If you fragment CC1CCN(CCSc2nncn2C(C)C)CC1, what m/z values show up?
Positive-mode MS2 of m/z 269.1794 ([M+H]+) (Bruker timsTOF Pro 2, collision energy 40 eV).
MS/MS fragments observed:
69.0699|2 [C5H9+]
84.0808|17 [C5H10N+]
126.1282|100 [C8H16N+]
128.0283|3 [C4H6N3S+]
CCS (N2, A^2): 160.8
